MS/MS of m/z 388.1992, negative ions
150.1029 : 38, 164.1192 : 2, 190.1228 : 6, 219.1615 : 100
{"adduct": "[M+HCOO]-", "neutral_mass": "343.2008", "formula": "C18H25N5O2", "smiles": "Cc1cc(N2CCN(C(=O)NCc3ccoc3)CC2)nc(C(C)C)n1", "instrument": "Bruker timsTOF Pro 2", "collision_energy": "40 eV", "ccs": "206.6"}
